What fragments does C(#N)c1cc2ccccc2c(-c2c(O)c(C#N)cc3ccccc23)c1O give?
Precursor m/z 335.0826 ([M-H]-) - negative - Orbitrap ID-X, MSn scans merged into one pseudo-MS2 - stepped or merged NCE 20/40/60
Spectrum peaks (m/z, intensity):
[41.9984,3],[65.9983,8],[279.0687,4],[280.0766,7] C20H10NO-,[307.0638,9],[308.0715,18] C21H10NO2-,[316.0641,15],[317.0718,38] C22H9N2O-,[335.0825,100] C22H11N2O2-
